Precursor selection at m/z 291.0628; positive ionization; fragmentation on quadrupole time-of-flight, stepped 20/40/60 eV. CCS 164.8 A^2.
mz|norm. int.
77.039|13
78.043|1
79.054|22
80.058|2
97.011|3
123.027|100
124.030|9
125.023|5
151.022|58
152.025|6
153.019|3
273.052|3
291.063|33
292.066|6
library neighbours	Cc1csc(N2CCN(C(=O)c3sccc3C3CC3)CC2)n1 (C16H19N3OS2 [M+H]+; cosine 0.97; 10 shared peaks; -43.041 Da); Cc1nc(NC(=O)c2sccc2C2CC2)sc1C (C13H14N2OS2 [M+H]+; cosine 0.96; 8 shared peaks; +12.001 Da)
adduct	[M+H]+
formula	C14H14N2OS2
precursor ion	C14H15N2OS2+
fragments	273.052 C14H13N2S2+, 151.022 C8H7OS+, 123.027 C7H7S+
smiles	O=C(Nc1nc(C2CC2)cs1)c1sccc1C1CC1
